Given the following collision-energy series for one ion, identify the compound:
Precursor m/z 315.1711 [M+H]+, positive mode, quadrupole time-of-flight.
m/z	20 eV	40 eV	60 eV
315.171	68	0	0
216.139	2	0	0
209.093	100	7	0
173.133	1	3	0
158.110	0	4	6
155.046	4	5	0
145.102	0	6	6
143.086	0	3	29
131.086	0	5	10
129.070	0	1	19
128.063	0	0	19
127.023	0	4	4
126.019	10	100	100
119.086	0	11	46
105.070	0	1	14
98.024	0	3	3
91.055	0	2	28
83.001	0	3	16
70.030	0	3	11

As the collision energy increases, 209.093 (C10H13N2O3+) gives way to 126.019 (C5H4NO3+) as the dominant ion.
Annotated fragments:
209.093 C10H13N2O3+, 143.086 C11H11+, 129.070 C10H9+, 128.063 C10H8+, 126.019 C5H4NO3+, 119.086 C9H11+, 105.070 C8H9+, 91.055 C7H7+
Which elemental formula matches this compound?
C18H22N2O3
What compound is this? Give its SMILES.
COc1cc(C(=O)N2CCC(c3cc(C)ccc3C)CC2)on1
Compound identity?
4-(2,5-dimethylphenyl)-1-(3-methoxy-1,2-oxazole-5-carbonyl)piperidine
